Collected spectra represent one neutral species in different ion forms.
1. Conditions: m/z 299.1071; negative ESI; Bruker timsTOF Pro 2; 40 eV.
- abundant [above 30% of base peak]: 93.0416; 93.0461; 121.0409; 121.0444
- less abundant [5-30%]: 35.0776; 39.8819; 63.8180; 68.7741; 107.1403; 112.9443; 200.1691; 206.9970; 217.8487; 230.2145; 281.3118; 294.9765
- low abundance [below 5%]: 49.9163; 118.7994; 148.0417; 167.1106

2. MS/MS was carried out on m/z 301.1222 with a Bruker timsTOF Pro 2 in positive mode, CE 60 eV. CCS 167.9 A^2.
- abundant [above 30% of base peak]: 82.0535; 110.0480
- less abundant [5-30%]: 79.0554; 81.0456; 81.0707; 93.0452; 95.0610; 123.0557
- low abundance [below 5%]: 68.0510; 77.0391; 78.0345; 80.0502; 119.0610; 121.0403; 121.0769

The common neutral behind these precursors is 300.1144 from 299.1071 as [M-H]-, 300.1149 from 301.1222 as [M+H]+.
1. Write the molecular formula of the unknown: C13H20N2O4S
2. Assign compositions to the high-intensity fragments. from the [M+H]+ precursor, 123.0557 C6H7N2O+, 110.0480 C5H6N2O+, 93.0452 C5H5N2+, 82.0535 C4H6N2+, 81.0456 C4H5N2+
3. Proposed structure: CCOc1ncccc1NS(=O)(=O)CC1CCCCO1
